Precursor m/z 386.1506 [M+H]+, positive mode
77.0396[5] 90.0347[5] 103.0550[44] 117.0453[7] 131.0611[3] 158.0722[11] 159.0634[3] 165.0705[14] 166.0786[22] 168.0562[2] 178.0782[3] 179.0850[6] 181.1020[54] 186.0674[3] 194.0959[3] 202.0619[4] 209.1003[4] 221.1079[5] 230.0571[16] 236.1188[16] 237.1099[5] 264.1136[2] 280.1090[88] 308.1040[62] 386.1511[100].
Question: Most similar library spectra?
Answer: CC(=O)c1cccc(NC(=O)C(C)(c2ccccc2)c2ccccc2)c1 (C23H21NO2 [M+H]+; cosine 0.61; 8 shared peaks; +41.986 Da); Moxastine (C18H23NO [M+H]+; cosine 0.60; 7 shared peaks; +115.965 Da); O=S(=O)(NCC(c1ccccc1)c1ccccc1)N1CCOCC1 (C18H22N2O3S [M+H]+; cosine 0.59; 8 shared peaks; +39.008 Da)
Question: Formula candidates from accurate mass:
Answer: C18H22F3N3OS (-0.6 ppm), C23H19N3O3 (+1.8 ppm), C14H29FN3O2PS2 (+2.7 ppm), C12H27N5O5S2 (-5.3 ppm), C18H25F2N3S2 (-6.4 ppm); 107 CHNOPSFCl formulas within 10 ppm
Question: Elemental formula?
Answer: C23H19N3O3
Question: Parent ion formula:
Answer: C23H20N3O3+
Question: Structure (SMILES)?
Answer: CC(C(=O)Nc1cccc(-c2noc(=O)[nH]2)c1)(c1ccccc1)c1ccccc1
Question: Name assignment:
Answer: N-[3-(5-oxo-4,5-dihydro-1,2,4-oxadiazol-3-yl)phenyl]-2,2-diphenylpropanamide
Question: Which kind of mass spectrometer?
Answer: Bruker timsTOF Pro 2
Question: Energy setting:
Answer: stepped 20/40/60 eV
Question: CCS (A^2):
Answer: 200.4
